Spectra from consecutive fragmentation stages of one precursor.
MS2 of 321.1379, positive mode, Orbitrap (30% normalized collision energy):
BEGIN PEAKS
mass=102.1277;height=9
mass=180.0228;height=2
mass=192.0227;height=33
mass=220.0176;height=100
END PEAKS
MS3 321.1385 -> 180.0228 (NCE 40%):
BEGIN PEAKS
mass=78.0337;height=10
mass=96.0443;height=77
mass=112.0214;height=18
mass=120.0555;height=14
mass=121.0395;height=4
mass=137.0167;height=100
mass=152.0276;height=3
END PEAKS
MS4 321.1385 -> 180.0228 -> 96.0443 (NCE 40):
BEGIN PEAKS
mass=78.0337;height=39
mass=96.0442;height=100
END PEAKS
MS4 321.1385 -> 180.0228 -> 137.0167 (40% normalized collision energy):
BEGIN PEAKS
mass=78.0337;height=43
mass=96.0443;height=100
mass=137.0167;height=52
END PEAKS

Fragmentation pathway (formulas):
C15H21N4O2S+ -(C8H15NO)-> C7H6N3OS+ -(C2N2S)-> C5H6NO+
C15H21N4O2S+ -(C8H15NO)-> C7H6N3OS+ -(CHNO)-> C6H5N2S+
Which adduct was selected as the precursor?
[M+H]+
Molecular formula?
C15H20N4O2S
Elucidated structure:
CC(C)N(C(=O)CSc1nc(=O)n2ccccc2n1)C(C)C
